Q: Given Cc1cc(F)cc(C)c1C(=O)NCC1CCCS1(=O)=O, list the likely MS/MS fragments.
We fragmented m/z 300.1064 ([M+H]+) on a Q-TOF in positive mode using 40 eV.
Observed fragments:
Dominant (>30%): 123.061 / 151.056 | Intermediate (5-30%): 103.055 | Minor (<5%): 77.039
